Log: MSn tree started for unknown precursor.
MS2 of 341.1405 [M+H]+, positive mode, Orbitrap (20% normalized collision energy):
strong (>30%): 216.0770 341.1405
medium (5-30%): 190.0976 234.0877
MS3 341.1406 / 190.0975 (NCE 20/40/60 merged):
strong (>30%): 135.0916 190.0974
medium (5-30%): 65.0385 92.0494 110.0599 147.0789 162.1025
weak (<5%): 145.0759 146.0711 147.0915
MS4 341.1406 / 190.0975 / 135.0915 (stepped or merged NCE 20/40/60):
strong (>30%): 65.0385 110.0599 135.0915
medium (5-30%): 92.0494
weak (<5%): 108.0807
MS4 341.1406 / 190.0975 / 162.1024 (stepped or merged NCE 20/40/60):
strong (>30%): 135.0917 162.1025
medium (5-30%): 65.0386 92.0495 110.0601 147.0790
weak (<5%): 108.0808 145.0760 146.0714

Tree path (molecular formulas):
C18H18FN4O2+, minus C8H6FNO gives C10H12N3O+, minus C2HNO gives C8H11N2+
C18H18FN4O2+, minus C8H6FNO gives C10H12N3O+, minus CO gives C9H12N3+
Question: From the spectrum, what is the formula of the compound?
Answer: C18H17FN4O2
Question: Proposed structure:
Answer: Cc1ccn2c(=O)c(NC(=O)Nc3ccc(C)c(F)c3)c(C)nc2c1
